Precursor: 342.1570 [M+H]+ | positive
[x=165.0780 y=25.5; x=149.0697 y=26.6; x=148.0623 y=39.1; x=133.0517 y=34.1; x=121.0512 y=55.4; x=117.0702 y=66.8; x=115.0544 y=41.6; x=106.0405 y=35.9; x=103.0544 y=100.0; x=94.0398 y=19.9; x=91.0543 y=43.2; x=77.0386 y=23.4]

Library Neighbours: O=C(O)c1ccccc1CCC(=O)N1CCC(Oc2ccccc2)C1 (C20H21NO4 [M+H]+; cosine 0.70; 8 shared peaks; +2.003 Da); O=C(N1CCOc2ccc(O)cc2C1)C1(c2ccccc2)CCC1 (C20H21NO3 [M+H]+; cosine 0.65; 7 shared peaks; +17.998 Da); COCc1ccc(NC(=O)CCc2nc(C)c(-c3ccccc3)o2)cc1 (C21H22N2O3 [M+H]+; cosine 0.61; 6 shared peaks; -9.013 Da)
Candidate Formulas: C17H19N5O3 (+2.7 ppm), C9H20F5N5O3 (+3.2 ppm), C12H28ClN5S2 (+6.6 ppm), C15H18F3N5O (+9.9 ppm); 44 CHNOPSFCl formulas within 10 ppm
Formula: C17H19N5O3
Smiles: c1(N)nc(COC)ncc1-c1noc(CC(O)Cc2ccccc2)n1
Instrument: Bruker timsTOF Pro 2
Collision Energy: 60 eV
Ccs: 186.7
